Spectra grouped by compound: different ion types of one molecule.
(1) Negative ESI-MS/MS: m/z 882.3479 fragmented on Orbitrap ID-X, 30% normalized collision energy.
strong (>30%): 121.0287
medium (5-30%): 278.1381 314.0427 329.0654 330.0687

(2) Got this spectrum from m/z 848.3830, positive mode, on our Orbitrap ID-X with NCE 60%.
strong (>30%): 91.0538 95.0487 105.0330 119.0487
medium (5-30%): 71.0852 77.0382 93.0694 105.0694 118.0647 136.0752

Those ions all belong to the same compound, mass 847.3785 from 882.3479 as [M+Cl]-, 847.3757 from 848.3830 as [M+H]+.
FORMULA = C46H57NO14
FRAGMENTS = from the [M+H]+ precursor, 119.0487 C8H7O+, 105.0330 C7H5O+, 95.0487 C6H7O+, 91.0538 C7H7+, 71.0852 C5H11+
SMILES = CCCCCC(=O)NC(c1ccccc1)C(O)C(=O)OC1CC2(O)C(OC(=O)c3ccccc3)C3C4(OC(C)=O)COC4CC(O)C3(C)C(=O)C(OC(C)=O)C(=C1C)C2(C)C
NAME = Taxol C
MAIN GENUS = Taxus
